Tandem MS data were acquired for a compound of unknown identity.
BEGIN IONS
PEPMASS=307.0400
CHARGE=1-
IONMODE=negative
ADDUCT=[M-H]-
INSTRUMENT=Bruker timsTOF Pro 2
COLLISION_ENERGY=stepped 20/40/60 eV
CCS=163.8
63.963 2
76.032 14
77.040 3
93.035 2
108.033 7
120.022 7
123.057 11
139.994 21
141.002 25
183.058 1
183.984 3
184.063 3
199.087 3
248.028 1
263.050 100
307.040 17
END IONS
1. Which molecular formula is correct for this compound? C13H12N2O5S
2. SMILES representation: Cn1cccc(NS(=O)(=O)c2ccc(C(=O)O)cc2)c1=O
